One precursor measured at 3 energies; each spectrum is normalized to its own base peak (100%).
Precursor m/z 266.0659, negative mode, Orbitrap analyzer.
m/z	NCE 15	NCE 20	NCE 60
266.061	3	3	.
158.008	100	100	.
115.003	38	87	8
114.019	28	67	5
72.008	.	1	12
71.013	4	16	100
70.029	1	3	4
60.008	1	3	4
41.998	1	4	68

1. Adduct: [M-H]-
2. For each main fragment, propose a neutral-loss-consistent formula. 158.008 C5H4NO5-; 115.003 C4H3O4-; 114.019 C4H4NO3-; 41.998 CNO-
3. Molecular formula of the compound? C12H13NO6
4. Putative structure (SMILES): N(C(=O)OCc1ccccc1)C(CC(=O)O)C(=O)O
